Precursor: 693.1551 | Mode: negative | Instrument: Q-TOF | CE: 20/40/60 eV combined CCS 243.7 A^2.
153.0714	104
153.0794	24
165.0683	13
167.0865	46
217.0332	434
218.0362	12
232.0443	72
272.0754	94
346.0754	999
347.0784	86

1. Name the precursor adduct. [2M-H]-
2. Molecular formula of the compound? C17H17NO5S
3. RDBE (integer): 10
4. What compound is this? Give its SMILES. O=C(O)C1(NS(=O)(=O)c2ccccc2-c2ccccc2)CCOC1
